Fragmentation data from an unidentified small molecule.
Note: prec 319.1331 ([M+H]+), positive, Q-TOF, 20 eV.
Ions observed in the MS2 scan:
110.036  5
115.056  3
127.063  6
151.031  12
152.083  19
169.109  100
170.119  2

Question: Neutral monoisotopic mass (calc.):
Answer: 318.1247
Question: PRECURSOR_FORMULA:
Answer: C16H20ClN4O+
Question: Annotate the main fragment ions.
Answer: 169.109 C7H13N4O+; 151.031 C9H8Cl+; 127.063 C4H7N4O+; 115.056 C9H7+
Question: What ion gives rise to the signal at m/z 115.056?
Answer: C9H7+
Question: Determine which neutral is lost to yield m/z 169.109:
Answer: C9H7Cl
Question: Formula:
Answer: C16H19ClN4O
Question: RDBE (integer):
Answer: 9
Question: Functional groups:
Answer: urea, benzene ring, pyrazole, aryl chloride
Question: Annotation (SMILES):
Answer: CC(C)n1ccc(NC(=O)NC2CCc3c(Cl)cccc32)n1
